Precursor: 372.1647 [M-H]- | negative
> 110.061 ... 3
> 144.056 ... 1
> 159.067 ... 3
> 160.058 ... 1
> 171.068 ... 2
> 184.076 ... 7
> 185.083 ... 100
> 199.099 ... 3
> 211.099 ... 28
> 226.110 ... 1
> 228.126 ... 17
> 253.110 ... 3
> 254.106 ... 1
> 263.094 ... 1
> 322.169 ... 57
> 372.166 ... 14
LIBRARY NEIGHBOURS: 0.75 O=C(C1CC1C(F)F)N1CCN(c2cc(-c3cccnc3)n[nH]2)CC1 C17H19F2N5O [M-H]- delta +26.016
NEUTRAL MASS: 373.1714
FORMULA: C19H21F2N5O
FRAGMENTS: 322.169 C18H20N5O-; 211.099 C12H11N4-; 185.083 C10H9N4-
GROUPS: amide, pyridine, piperazine, pyrazole
SMILES: O=C(N1CCN(c2cc(-c3cccnc3)n[nH]2)CC1)C12CCCC1C2(F)F
NAME: 1-{6,6-difluorobicyclo[3.1.0]hexane-1-carbonyl}-4-[3-(pyridin-3-yl)-1H-pyrazol-5-yl]piperazine
INSTRUMENT: Bruker timsTOF Pro 2
COLLISION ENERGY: 40 eV
CCS: 195.4
